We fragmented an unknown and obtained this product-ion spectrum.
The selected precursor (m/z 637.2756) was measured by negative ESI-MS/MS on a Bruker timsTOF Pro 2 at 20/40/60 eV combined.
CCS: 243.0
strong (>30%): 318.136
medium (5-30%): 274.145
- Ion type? [2M-H]-
- Empirical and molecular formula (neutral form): C17H21NO5
- Groups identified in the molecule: carboxylic acid; amide; benzene ring; morpholine
- Which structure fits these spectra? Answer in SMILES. O=C(O)CC1COCCN1C(=O)c1cccc(C2CCOC2)c1
- Name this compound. 2-{4-[3-(oxolan-3-yl)benzoyl]morpholin-3-yl}acetic acid
